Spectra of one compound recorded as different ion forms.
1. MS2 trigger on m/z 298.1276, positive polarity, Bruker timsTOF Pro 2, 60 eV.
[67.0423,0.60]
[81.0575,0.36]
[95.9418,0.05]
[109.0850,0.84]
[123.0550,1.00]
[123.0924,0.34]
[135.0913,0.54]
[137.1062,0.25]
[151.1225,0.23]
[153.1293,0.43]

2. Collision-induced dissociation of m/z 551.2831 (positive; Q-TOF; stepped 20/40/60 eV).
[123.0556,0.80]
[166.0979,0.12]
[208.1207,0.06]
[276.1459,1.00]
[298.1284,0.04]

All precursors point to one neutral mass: 275.1384 from 298.1276 as [M+Na]+; 275.1379 from 551.2831 as [2M+H]+.
1. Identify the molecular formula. C13H17N5O2
2. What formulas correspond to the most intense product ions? from the [2M+H]+ precursor, 276.1459 C13H18N5O2+; 208.1207 C9H14N5O+; 166.0979 C8H12N3O+; 123.0556 C6H7N2O+
3. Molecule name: N-[(5-cyclopropyl-1,2,4-oxadiazol-3-yl)methyl]-N,1,4-trimethyl-1H-pyrazole-3-carboxamide
4. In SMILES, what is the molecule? Cc1cn(C)nc1C(=O)N(C)Cc1noc(C2CC2)n1
